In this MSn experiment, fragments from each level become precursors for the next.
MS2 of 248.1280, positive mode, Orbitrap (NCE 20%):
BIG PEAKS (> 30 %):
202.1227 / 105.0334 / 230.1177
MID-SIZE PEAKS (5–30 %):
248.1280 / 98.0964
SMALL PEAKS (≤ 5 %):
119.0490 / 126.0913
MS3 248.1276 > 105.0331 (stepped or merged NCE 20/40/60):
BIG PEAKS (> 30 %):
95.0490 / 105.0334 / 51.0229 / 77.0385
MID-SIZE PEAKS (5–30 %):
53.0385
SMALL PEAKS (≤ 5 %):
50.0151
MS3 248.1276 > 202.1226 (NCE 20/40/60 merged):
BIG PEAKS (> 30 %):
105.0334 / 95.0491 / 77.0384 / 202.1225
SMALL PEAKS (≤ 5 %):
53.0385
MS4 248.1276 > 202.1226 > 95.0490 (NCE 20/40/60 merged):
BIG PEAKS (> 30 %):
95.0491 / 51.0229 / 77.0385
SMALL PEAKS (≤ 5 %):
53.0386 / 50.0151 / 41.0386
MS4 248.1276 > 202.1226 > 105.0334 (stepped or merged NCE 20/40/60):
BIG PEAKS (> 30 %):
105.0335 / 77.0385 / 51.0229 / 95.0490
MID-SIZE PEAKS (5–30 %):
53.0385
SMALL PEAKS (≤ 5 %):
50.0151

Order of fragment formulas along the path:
C14H18NO3+ -(C7H13NO2)-> C7H5O+
C14H18NO3+ -(CH2O2)-> C13H16NO+ -(C7H9N)-> C6H7O+
C14H18NO3+ -(CH2O2)-> C13H16NO+ -(C6H11N)-> C7H5O+
1. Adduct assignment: [M+H]+
2. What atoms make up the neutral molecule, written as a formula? C14H17NO3
3. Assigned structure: CC1(C(=O)O)CCCN(C(=O)c2ccccc2)C1
